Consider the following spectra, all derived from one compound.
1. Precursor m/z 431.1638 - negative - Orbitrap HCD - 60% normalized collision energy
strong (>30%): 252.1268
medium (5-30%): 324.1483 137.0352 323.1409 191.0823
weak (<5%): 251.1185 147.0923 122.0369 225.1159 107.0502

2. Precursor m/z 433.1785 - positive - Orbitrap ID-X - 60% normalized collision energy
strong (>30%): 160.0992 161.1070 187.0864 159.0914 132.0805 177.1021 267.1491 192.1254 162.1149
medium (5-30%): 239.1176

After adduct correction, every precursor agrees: 432.1711 from 431.1638 as [M-H]-, 432.1712 from 433.1785 as [M+H]+.
Neutral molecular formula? C22H28N2O5S
Fragment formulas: from the [M-H]- precursor, 191.0823 C10H11N2O2-; 147.0923 C9H11N2-
Best-matching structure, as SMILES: CCCOc1ccc(S(=O)(=O)Nc2ccc3c(c2)N(C(=O)COC)CCC3)cc1C
